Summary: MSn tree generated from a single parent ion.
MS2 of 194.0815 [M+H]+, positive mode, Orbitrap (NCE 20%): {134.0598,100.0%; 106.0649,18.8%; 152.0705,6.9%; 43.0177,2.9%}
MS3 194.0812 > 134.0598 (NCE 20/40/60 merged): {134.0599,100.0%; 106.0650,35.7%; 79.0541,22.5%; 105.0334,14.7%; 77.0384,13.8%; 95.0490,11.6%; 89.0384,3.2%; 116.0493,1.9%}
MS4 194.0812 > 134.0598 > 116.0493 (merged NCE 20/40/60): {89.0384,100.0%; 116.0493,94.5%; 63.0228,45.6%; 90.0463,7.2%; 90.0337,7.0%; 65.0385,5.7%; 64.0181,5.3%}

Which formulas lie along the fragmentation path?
C10H12NO3+ -(C2H4O2)-> C8H8NO+ -(H2O)-> C8H6N+
FORMULA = C10H11NO3
SMILES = CC(=O)Nc1ccccc1CC(=O)O
NAME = 2-(2-acetamidophenyl)acetic acid
